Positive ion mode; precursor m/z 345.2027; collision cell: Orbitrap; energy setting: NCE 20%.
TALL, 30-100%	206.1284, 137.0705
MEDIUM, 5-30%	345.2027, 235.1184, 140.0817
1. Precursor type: [M+H]+
2. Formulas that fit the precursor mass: C17H24N6O2 (-1.9 ppm), C16H28N2O6 (+2.0 ppm), C18H33O2PS (+4.5 ppm), C11H29ClN6O4 (+4.5 ppm), C10H29N6O5P (+5.0 ppm); 20 CHNOPSFCl formulas within 5 ppm
3. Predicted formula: C17H24N6O2
4. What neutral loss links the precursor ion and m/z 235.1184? C6H10N2
5. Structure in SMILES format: Cc1nn(C)c(C)c1C(=O)N1CCC(Oc2ccc(N(C)C)nn2)C1
